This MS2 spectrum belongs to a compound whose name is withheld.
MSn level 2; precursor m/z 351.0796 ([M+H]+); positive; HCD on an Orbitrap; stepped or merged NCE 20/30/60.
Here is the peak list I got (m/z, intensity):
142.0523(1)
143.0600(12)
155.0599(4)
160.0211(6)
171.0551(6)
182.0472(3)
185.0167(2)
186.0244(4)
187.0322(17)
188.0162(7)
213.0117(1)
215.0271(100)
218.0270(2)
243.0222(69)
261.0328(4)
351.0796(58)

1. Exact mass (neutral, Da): 350.0725
2. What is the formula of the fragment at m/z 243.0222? C12H7N2O2S+
3. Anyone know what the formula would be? C19H14N2O3S
4. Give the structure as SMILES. Cc1cccc(OC(=O)c2sc3nc(-c4ccco4)ccc3c2N)c1
